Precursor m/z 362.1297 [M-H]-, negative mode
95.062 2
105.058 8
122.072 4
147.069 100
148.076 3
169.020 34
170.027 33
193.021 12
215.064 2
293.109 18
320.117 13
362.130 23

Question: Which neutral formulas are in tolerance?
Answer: C11H24F2N3O6P (-0.3 ppm), C14H15F2N9O (+0.6 ppm), C16H21N5O3S (+1.3 ppm), C13H28ClF2N3S2 (-3.2 ppm); 84 CHNOPSFCl formulas within 10 ppm
Question: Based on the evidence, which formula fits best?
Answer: C16H21N5O3S
Question: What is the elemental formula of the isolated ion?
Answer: C16H20N5O3S-
Question: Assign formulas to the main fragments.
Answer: 320.117 C14H18N5O2S-, 293.109 C13H17N4O2S-, 170.027 C7H8NO2S-, 169.020 C5H5N4OS-, 105.058 C7H7N-
Question: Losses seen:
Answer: C2H2O (ketene) to 320.117
Question: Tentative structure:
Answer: CC(=O)Nc1cc(S(=O)(=O)N2CCC(n3cncn3)CC2)ccc1C
Question: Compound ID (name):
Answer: N-(2-methyl-5-{[4-(1H-1,2,4-triazol-1-yl)piperidin-1-yl]sulfonyl}phenyl)acetamide
Question: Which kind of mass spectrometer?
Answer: Bruker timsTOF Pro 2
Question: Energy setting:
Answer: 40 eV
Question: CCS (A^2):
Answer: 191.8
